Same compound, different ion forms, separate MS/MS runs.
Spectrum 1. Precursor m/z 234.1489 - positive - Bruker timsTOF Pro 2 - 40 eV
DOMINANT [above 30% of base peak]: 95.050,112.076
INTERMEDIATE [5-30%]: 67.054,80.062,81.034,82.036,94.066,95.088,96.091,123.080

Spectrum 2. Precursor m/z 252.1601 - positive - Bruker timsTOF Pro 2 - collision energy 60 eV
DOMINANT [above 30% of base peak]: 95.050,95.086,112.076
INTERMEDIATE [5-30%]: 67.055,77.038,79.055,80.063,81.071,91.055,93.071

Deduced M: 251.1522 from 234.1489 as [M+H-H2O]+; 251.1528 from 252.1601 as [M+H]+.
{"formula": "C14H21NO3", "fragments": "from the [M+H-H2O]+ precursor, 123.080 C8H11O+; 112.076 C6H10NO+; 95.050 C6H7O+; 94.066 C6H8N+; 67.054 C5H7+", "smiles": "O=C(CC1=CCCCC1)NC1CCCC1C(=O)O"}
